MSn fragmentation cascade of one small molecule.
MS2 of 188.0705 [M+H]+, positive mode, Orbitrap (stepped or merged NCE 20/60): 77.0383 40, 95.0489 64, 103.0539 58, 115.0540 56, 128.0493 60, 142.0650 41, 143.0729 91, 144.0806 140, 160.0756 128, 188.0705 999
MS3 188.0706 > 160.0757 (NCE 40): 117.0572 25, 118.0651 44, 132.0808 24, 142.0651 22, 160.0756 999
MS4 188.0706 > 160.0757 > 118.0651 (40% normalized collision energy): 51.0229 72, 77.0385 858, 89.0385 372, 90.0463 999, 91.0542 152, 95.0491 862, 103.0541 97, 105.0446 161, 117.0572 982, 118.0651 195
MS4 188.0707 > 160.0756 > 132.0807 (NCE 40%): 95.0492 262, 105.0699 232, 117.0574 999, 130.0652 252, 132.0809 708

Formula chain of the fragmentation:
C11H10NO2+ -(CO)-> C10H10NO+ -(C2H2O)-> C8H8N+
C11H10NO2+ -(CO)-> C10H10NO+ -(CO)-> C9H10N+
1. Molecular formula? C11H9NO2
2. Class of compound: Organoheterocyclic compounds > Quinolines and derivatives
3. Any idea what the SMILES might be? Cc1cc(C(=O)O)c2ccccc2n1
